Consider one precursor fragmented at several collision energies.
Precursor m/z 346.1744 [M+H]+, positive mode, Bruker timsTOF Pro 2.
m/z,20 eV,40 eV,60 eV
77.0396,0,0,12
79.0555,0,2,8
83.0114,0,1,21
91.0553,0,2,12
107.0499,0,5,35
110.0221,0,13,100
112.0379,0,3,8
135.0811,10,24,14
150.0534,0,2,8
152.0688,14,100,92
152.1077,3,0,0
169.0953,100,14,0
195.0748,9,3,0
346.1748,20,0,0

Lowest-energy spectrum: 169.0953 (C6H12F3N2+) on top. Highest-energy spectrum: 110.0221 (C3H3F3N+) on top.
Which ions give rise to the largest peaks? 169.0953 C6H12F3N2+, 152.0688 C6H9F3N+, 110.0221 C3H3F3N+, 83.0114 C2H2F3+. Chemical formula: C16H22F3N3O2. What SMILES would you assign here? CCOc1cccc(CNC(=O)NC2CCN(CC(F)(F)F)C2)c1.
